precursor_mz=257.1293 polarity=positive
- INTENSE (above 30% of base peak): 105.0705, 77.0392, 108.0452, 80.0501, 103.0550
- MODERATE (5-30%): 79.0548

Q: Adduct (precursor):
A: [M+H]+
Q: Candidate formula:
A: C15H16N2O2
Q: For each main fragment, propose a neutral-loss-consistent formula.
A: 108.0452 C6H6NO+; 105.0705 C8H9+; 103.0550 C8H7+; 80.0501 C5H6N+; 79.0548 C6H7+; 77.0392 C6H5+
Q: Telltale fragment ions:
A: 77.0392 = phenyl
Q: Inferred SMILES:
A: Cc1cccc(CC(=O)NCc2ncccc2O)c1
Q: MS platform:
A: Bruker timsTOF Pro 2
Q: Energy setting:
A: 60 eV
